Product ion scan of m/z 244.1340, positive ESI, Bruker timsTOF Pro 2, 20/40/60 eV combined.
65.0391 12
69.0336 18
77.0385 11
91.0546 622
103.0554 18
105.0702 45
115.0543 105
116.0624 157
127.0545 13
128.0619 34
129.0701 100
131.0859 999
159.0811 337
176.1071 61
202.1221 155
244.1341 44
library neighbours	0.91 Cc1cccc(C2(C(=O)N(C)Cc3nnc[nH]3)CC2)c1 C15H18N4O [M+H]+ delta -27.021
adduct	[M+H-CH3OH]+
formula	C16H21NO3
precursor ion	C15H18NO2+
fragments	202.1221 C13H16NO+; 176.1071 C11H14NO+; 159.0811 C11H11O+; 131.0859 C10H11+; 129.0701 C10H9+; 116.0624 C9H8+; 115.0543 C9H7+; 91.0546 C7H7+
smiles	Cc1ccccc1C1(C(=O)NC(C)CC(=O)OC)CC1
name	methyl 3-{[1-(2-methylphenyl)cyclopropyl]formamido}butanoate
